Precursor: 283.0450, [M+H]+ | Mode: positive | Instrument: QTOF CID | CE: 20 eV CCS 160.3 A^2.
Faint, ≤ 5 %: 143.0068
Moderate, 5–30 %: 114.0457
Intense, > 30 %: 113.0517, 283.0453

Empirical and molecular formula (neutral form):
C13H9ClF2N2O
SMILES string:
O=C(Cc1ccc(F)cc1Cl)Nc1ccncc1F
